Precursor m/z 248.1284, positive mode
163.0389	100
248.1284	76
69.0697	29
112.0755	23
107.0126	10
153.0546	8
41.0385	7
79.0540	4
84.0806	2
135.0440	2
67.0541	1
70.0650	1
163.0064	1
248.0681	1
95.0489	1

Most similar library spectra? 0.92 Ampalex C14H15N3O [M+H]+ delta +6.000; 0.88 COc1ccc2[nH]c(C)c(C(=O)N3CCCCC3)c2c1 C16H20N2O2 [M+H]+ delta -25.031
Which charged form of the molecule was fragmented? [M+H]+
Molecular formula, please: C14H17NO3
Structurally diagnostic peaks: 84.0806 = tetrahydropyridinium (piperidine type)
Identify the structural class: Piperidines / N-acylpiperidines
Enter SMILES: O=C(c1ccc2c(c1)OCCO2)N1CCCCC1
Instrument: Orbitrap ID-X
Collision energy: NCE 20/45/60 merged
